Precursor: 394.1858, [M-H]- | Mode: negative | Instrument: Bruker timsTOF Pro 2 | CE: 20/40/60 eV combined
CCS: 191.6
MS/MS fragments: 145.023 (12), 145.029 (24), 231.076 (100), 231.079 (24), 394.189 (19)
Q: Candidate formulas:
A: C19H24F3N5O (-0.6 ppm), C13H29ClF3N5O3 (+5.0 ppm), C13H29N7O5S (-5.1 ppm), C17H26FN7OS (+6.9 ppm); 67 CHNOPSFCl formulas within 10 ppm
Q: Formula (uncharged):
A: C19H24F3N5O
Q: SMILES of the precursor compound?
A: CC(NC(=O)NCCc1nnc2n1CCCCC2)c1ccc(C(F)(F)F)cc1
